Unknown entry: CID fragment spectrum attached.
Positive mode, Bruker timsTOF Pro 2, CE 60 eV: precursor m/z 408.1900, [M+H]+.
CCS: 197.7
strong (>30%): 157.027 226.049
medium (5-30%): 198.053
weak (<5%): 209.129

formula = C21H24F3N3O2
name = 1'-[1-methyl-5-(trifluoromethyl)-1H-indole-2-carbonyl]-[1,3'-bipiperidin]-2-one
smiles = Cn1c(C(=O)N2CCCC(N3CCCCC3=O)C2)cc2cc(C(F)(F)F)ccc21
